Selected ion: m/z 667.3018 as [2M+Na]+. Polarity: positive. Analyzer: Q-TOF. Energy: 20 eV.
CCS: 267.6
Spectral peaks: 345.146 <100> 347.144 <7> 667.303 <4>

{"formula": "C16H23ClN4O"}
